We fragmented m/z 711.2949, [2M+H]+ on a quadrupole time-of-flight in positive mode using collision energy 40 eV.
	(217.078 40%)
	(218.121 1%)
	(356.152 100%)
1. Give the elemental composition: C18H18FN5O2
2. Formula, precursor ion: C36H37F2N10O4+
3. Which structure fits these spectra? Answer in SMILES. Cc1cc(C)n(-c2ccc(C(=O)NCc3nnc(C4CC4)o3)cc2F)n1
